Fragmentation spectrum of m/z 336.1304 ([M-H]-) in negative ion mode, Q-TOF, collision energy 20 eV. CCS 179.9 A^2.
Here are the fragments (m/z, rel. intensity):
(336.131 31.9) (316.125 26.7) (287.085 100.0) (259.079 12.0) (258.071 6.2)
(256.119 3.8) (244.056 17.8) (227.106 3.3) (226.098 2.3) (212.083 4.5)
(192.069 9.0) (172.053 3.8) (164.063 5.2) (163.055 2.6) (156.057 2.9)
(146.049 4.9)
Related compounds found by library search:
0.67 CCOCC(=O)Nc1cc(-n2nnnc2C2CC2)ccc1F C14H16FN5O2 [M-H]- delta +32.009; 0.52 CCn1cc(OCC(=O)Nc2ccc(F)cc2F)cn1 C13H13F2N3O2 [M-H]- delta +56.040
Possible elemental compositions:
C10H23F3N3O4P (-0.4 ppm), C15H20FN5OS (+1.2 ppm), C14H19N5O5 (-2.8 ppm), C14H25ClFN3OS (-4.2 ppm); 47 CHNOPSFCl formulas within 10 ppm
Give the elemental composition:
C15H20FN5OS
Neutral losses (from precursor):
FH (hydrogen fluoride) to 316.125
Structure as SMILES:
CCSC(C(=O)Nc1cc(-n2nnnc2C)ccc1F)C(C)C
